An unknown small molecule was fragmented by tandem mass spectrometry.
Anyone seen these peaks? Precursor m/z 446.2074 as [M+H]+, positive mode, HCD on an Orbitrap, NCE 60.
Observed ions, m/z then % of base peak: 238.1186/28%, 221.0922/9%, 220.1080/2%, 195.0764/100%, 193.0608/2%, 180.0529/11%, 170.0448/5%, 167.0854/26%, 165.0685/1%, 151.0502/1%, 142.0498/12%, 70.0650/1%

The [M+H]+ assignment implies a neutral mass of 446.2074 - 1.0073 = 445.2001 Da.
Candidates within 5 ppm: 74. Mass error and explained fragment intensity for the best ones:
C26H27N3O4 -0.1 ppm, 99%
C16H25F2N9O4 +0.8 ppm, 99%
C23H28FN3O5 -2.6 ppm, 99%
Rather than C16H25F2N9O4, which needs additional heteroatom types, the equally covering C26H27N3O4 is selected (-0.1 ppm, RDBE 15).
Taking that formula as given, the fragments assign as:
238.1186 C11H16N3O3+, loss of C15H12O
221.0922 C11H13N2O3+, loss of C15H15NO
195.0764 C9H11N2O3+, loss of C17H17NO
180.0529 C8H8N2O3+, loss of C18H20NO
167.0854 C13H11+, loss of C13H17N3O4
Confirmed: c1ccc(C(CC(=O)NCCN2CCn3cc(OC)c(=O)cc3C2=O)c2ccccc2)cc1 (C26H27N3O4).
